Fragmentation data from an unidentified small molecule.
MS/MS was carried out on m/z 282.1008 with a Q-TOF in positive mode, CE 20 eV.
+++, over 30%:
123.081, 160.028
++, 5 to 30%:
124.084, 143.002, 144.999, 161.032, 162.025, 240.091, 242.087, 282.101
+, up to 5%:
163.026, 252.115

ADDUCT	[M+H-H2O]+
NEUTRAL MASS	299.1037
PRECURSOR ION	C13H17ClN3O2+
FRAGMENTS	160.028 C5H7ClN3O+; 143.002 C5H4ClN2O+; 123.081 C8H11O+
FORMULA	C13H18ClN3O3
RDBE	6
GROUPS	carboxylic acid, amide, pyrazole, aryl chloride
SMILES	Cn1cc(Cl)c(C(=O)NC2(CC(=O)O)CCCCC2)n1
